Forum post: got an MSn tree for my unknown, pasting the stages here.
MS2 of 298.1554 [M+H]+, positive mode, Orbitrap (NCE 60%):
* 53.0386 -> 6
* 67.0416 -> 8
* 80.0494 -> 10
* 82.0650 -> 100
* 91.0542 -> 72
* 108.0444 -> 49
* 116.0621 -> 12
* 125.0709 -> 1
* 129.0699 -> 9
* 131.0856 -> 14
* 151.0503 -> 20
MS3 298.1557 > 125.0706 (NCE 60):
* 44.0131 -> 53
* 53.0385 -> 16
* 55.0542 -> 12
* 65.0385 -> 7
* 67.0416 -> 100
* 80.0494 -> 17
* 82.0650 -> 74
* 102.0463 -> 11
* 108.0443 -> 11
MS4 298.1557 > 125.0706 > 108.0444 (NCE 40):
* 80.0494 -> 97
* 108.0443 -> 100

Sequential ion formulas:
C17H20N3O2+ -(C11H11NO)-> C6H9N2O+ -(H3N)-> C6H6NO+
Formula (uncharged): C17H19N3O2. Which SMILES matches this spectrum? Cn1cc(C(N)=O)cc1C(=O)NCC1CC1c1ccccc1.
